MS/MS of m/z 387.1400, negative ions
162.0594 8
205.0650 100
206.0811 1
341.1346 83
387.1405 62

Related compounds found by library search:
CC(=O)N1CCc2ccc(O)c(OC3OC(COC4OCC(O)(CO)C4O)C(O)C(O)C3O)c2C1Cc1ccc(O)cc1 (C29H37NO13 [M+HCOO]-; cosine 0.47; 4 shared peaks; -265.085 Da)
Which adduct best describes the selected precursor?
[M+HCOO]-
Exact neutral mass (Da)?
342.1413
Best-fit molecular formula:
C16H23FN2O3S
Assigned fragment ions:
341.1346 C16H22FN2O3S-; 205.0650 C7H13N2O3S-; 162.0594 C6H12NO2S-
Give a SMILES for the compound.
Cc1cc(F)ccc1CCNC(=O)NCC1CCS(=O)(=O)CC1
Instrument:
Bruker timsTOF Pro 2
Which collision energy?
20 eV
CCS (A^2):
193.6
